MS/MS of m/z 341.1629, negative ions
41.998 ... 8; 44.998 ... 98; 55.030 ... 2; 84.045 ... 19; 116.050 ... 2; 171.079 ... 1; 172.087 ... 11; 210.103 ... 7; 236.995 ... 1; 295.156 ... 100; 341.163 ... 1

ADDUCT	[M+HCOO]-
NEUTRAL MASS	296.1637
FORMULA	C17H20N4O
PRECURSOR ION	C18H21N4O3-
RDBE	10
SMILES	C1CC(NC(=O)C2CC2)Cn2c1nnc2Cc1ccccc1
INSTRUMENT	Orbitrap ID-X
COLLISION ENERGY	merged NCE 15/20/60
